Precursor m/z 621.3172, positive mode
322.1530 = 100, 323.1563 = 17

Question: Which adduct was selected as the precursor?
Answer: [2M+Na]+
Question: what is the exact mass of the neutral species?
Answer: 299.1634
Question: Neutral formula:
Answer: C17H21N3O2
Question: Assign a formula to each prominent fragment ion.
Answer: 322.1530 C17H21N3NaO2+
Question: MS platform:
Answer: Bruker timsTOF Pro 2
Question: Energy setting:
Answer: 60 eV
Question: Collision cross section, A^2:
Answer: 250.8
